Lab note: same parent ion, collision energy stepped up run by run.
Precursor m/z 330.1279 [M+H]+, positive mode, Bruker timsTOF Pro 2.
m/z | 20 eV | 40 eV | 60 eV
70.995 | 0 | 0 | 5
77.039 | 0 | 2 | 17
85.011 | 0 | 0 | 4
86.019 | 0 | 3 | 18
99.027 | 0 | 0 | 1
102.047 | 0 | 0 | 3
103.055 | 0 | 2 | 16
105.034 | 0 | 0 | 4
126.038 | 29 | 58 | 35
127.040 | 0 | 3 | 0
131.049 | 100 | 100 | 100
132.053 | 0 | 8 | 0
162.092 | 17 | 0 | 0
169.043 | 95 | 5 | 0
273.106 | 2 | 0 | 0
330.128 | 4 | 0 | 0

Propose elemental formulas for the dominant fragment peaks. 169.043 C7H9N2OS+; 162.092 C10H12NO+; 131.049 C9H7O+; 126.038 C6H8NS+; 103.055 C8H7+; 77.039 C6H5+
So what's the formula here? C17H19N3O2S
Resolved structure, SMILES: Cc1nc(CNC(=O)N(C)Cc2cc3ccccc3o2)sc1C
